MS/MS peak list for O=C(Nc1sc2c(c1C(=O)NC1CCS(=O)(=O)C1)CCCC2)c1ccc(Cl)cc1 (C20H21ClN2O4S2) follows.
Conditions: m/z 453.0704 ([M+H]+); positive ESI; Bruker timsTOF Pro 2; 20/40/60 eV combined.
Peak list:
(110.9998 : 63) = C6H4Cl+
(138.9952 : 484) = C7H4ClO+
(318.0361 : 999) = C16H13ClNO2S+
CCS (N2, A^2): 210.1
